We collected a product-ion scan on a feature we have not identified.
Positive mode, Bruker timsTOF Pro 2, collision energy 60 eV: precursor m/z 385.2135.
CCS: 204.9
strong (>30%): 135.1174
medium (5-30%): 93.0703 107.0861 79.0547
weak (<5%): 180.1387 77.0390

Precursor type [M+H]+; M(neutral) = 385.2135 - 1.0073 = 384.2062 Da.
Elemental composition C22H28N2O4 (+3.4 ppm, RDBE 10), picked from 64 formulas within 10 ppm.
Product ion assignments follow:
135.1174 C10H15+, loss of C12H14N2O4
107.0861 C8H11+, loss of C14H18N2O4
93.0703 C7H9+, loss of C15H20N2O4
79.0547 C6H7+, loss of C16H22N2O4
Explained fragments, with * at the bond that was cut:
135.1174 *C12CC3CC(CC(C3)C1)C2
79.0547 *c1cccc(*)c1
Answer: C22H28N2O4, COC(=O)c1cccc(NC(=O)CCNC(=O)C23CC4CC(CC(C4)C2)C3)c1
